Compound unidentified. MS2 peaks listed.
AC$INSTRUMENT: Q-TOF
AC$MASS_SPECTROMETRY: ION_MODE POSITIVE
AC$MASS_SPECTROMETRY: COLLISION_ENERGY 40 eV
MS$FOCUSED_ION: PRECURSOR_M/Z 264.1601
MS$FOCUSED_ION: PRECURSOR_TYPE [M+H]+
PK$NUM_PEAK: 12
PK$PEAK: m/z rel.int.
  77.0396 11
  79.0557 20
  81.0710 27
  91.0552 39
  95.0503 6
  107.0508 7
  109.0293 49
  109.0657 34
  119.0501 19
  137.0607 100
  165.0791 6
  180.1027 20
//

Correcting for [M+H]+, the parent compound comes out at 264.1601 - 1.0073 = 263.1528 Da.
At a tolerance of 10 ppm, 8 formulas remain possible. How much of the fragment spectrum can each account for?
C8H21N7OS 0.0 ppm, 61%
C15H21NO3 +2.6 ppm, 100%
C10H22ClN5O +5.8 ppm, 58%
Fragment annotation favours C15H21NO3, with a +2.6 ppm error and RDBE of 6.
Fragment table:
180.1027 C10H14NO2+, loss of C5H8O
137.0607 C8H9O2+, loss of C7H13NO
119.0501 C8H7O+, loss of C7H15NO2
109.0657 C7H9O+, loss of C8H13NO2
109.0293 C6H5O2+, loss of C9H17NO
91.0552 C7H7+, loss of C8H15NO3
81.0710 C6H9+, loss of C9H13NO3
79.0557 C6H7+, loss of C9H15NO3
77.0396 C6H5+, loss of C9H17NO3
Annotated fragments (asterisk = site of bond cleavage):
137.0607 *C(=O)c1occc1C(C)C
109.0657 *c1occc1C(C)C
Confirmed: C1CC12COCCN(C(=O)c1occc1C(C)C)C2 (C15H21NO3).
